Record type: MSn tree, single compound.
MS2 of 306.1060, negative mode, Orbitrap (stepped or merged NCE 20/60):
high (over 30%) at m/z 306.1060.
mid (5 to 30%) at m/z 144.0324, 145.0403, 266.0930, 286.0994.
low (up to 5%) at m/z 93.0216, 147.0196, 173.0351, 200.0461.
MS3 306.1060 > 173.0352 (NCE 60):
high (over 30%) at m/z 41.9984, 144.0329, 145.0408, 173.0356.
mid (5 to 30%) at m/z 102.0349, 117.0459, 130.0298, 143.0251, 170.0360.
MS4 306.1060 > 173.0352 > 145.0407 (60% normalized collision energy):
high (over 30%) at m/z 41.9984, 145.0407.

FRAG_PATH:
C15H14F2N3O2- -(C6H9F2N)-> C9H5N2O2- -(CO)-> C8H5N2O-
Identify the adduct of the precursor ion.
[M-H]-
What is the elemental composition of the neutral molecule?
C15H15F2N3O2
Structural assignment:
O=C(c1ccc2c(=O)[nH]cnc2c1)N1CCC(C(F)F)CC1
